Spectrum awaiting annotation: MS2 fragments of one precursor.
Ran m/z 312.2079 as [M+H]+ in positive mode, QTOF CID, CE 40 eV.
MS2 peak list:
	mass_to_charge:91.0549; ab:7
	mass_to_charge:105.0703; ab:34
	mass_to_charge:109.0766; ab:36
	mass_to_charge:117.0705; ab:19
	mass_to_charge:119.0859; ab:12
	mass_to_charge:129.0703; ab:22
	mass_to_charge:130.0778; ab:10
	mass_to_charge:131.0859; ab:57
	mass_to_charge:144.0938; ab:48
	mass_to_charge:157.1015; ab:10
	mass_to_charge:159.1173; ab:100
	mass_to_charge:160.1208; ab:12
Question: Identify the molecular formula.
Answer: C19H25N3O
Question: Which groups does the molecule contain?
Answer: amide; benzene ring; pyrazole
Question: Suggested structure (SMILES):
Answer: Cc1cccc2c1CC(C)(C)N(C(=O)C(C)c1cnn(C)c1)C2
Question: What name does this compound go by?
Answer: 2-(1-methyl-1H-pyrazol-4-yl)-1-(3,3,5-trimethyl-1,2,3,4-tetrahydroisoquinolin-2-yl)propan-1-one
